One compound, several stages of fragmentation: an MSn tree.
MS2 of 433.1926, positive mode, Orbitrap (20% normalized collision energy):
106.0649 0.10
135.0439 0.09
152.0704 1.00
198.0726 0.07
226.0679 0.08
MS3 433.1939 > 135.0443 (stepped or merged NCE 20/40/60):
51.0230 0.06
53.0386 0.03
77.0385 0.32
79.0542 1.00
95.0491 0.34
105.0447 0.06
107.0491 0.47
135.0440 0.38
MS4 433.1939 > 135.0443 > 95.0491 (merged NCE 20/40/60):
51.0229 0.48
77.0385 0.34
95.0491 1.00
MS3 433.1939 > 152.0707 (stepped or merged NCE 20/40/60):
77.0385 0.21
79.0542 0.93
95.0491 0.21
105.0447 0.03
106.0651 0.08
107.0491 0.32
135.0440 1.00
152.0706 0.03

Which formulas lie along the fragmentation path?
C23H27F2N2O4+ -(C15H20F2N2O2)-> C8H7O2+ -(C2O)-> C6H7O+
C23H27F2N2O4+ -(C15H17F2NO2)-> C8H10NO2+
- Which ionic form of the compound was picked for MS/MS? [M+H]+
- Deduce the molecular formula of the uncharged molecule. C23H26F2N2O4
- Putative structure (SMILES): CC(NC(=O)Cc1cc(F)cc(F)c1)C(=O)NC(C(=O)OC(C)(C)C)c1ccccc1
- Structure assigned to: dapt
